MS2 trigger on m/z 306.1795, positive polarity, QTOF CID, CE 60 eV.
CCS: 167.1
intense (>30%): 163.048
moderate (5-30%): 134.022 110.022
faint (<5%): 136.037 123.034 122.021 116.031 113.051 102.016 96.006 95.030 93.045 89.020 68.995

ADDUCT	[M+H]+
FORMULA	C14H22F3N3O
SMILES	Cn1cc(CNC2CC(C)(C)OC2(C)C)c(C(F)(F)F)n1
NAME	2,2,5,5-tetramethyl-N-{[1-methyl-3-(trifluoromethyl)-1H-pyrazol-4-yl]methyl}oxolan-3-amine
